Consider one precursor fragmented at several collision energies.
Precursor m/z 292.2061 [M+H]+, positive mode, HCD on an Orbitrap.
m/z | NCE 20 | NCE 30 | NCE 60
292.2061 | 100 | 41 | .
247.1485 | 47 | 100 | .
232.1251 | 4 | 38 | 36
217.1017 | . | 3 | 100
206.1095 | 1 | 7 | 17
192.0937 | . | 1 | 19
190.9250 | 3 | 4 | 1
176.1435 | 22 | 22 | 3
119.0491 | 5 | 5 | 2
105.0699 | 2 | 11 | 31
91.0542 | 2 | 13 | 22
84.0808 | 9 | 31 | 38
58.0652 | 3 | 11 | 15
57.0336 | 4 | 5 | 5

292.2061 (C21H26N+) rules the low-energy spectrum, and 217.1017 (C17H13+) rules the high-energy one.
formula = C21H25N
name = Melitracen
smiles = C1(=CCCN(C)C)c2ccccc2C(C)(C)c2ccccc21
